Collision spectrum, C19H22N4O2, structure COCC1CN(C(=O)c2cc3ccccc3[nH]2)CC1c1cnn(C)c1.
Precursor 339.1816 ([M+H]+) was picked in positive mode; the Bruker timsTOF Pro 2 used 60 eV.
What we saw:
TALL (> 30 %): m/z 89.039; 116.050 [C8H6N+]; 144.045 [C9H6NO+]
MEDIUM (5–30 %): m/z 77.039 [C6H5+]; 80.050 [C5H6N+]; 94.065 [C6H8N+]; 95.061 [C5H7N2+]; 106.065 [C7H8N+]; 121.076 [C7H9N2+]; 132.068 [C8H8N2+]; 133.076 [C8H9N2+]; 135.092 [C8H11N2+]; 147.091 [C9H11N2+]; 167.119 [C9H15N2O+]
SHORT (≤ 5 %): m/z 79.054 [C6H7+]; 85.065 [C5H9O+]; 93.057 [C6H7N+]; 108.081; 109.076 [C6H9N2+]; 131.060 [C8H7N2+]
